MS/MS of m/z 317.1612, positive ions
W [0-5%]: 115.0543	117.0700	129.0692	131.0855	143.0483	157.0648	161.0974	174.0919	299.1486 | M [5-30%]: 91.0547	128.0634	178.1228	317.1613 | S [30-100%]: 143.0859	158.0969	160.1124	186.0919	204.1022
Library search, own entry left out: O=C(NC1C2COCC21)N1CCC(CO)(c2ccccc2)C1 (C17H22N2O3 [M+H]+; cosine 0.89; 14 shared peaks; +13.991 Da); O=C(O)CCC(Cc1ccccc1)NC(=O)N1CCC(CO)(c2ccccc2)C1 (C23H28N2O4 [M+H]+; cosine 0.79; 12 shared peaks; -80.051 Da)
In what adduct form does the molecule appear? [M+H]+
Best-fit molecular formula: C16H20N4O3
Assign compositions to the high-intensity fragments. 204.1022 C12H14NO2+, 158.0969 C11H12N+, 143.0859 C11H11+
Report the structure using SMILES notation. Cc1nonc1CNC(=O)N1CCC(CO)(c2ccccc2)C1
Which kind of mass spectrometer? Bruker timsTOF Pro 2
Energy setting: 20 eV
Collision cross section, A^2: 175.7
